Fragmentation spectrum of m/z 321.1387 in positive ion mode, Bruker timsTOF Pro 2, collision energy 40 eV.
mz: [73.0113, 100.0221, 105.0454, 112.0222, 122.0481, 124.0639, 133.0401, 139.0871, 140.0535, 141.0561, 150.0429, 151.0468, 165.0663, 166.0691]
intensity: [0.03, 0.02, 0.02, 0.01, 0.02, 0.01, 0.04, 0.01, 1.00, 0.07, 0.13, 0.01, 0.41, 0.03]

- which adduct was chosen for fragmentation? [M+H]+
- Top-ranked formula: C15H20N4O2S
- Predicted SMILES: N(C(=O)Nc1ccc(OC)nc1C)C(C)(C)c1nc(C)cs1
